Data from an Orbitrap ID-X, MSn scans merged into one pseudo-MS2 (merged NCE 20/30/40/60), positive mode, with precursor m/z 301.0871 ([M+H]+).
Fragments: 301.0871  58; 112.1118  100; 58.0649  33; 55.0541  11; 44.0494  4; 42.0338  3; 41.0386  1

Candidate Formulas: C14H18Cl2N2O (+0.7 ppm), C11H14FN4O3P (+3.6 ppm), C12H22ClFOS2 (+4.5 ppm), C12H23Cl2O2P (-4.8 ppm); 29 CHNOPSFCl formulas within 5 ppm
Formula: C14H18Cl2N2O
Fragments: 112.1118 C7H14N+, 58.0649 C3H8N+, 55.0541 C4H7+, 44.0494 C2H6N+
Name: 2-(1-azepanyl)-N-(3,5-dichlorophenyl)acetamide
Smiles: O=C(CN1CCCCCC1)Nc1cc(Cl)cc(Cl)c1
